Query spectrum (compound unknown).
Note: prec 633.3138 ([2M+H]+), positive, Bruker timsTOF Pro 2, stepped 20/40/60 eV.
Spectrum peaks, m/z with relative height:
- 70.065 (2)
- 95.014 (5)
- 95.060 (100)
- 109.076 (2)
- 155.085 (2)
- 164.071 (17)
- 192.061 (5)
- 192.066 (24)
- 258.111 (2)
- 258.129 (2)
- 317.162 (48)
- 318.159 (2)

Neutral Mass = 316.1535
Precursor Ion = C32H41N8O6+
Fragments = 317.162 C16H21N4O3+, 192.066 C10H10NO3+, 164.071 C9H10NO2+, 95.060 C5H7N2+, 95.014 C5H3O2+
Formula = C16H20N4O3
Rdbe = 9
Groups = amide; pyrrolidine; furan; pyrazole
Smiles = CN(Cc1cnn(C)c1)C(=O)C1CCCN1C(=O)c1ccco1
Name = 1-(furan-2-carbonyl)-N-methyl-N-[(1-methyl-1H-pyrazol-4-yl)methyl]pyrrolidine-2-carboxamide
